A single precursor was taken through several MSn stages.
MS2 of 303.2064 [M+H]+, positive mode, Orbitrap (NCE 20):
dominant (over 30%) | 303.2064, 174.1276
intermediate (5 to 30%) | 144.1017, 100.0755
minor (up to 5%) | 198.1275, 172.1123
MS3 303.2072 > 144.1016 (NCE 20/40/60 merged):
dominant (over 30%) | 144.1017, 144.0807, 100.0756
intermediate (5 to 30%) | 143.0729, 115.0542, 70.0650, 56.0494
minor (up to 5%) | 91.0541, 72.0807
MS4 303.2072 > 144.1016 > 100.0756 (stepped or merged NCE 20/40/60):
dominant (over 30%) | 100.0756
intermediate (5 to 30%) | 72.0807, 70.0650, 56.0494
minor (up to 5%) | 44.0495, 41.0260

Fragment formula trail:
C18H27N2O2+ -(C11H13N)-> C7H14NO2+ -(C2H4O)-> C5H10NO+
Formula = C18H26N2O2
Name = 1-(4-morpholinyl)-3-(2,3,5-trimethyl-1H-indol-1-yl)-2-propanol
Smiles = Cc1ccc2c(c1)c(C)c(C)n2CC(O)CN1CCOCC1
